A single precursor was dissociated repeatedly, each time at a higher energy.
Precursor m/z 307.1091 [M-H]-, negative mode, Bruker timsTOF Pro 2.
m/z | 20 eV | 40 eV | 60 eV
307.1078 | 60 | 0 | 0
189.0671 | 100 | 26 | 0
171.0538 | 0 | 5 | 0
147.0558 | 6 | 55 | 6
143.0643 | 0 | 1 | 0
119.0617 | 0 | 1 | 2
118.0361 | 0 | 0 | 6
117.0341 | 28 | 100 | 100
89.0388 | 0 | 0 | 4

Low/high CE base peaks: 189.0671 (C10H9N2O2-) / 117.0341 (C8H5O-).
FORMULA	C18H16N2O3
SMILES	CC(=O)Nc1ccc(NC(=O)c2cc3ccccc3o2)cc1C
NAME	N-(4-acetamido-3-methylphenyl)-1-benzofuran-2-carboxamide
